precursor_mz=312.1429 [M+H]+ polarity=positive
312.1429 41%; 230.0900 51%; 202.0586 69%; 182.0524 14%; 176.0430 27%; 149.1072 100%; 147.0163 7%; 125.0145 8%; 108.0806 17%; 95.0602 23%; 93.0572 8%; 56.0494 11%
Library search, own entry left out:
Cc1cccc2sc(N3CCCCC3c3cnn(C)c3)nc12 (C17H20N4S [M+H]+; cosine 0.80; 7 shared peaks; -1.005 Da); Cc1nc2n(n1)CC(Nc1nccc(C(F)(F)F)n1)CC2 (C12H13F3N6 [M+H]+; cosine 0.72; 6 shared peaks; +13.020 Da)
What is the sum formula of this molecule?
C14H16F3N5
Interpreted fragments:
230.0900 C10H11F3N3+; 202.0586 C8H7F3N3+; 182.0524 C8H6F2N3+; 176.0430 C6H5F3N3+; 149.1072 C9H13N2+; 108.0806 C7H10N+; 95.0602 C5H7N2+; 56.0494 C3H6N+
Report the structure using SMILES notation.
Cn1cc(C2CCCCN2c2cc(C(F)(F)F)ncn2)cn1
Which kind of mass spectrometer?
Orbitrap ID-X, MSn scans merged into one pseudo-MS2
Which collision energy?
NCE 20/30/40/60 merged
